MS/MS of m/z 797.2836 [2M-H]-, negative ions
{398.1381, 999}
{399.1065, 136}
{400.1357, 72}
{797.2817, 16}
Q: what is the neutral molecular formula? C19H26ClNO6. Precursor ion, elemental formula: C38H51Cl2N2O12-. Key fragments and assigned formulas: 398.1381 C19H25ClNO6-. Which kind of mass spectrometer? Bruker timsTOF Pro 2. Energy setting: 20 eV. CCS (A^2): 277.6.
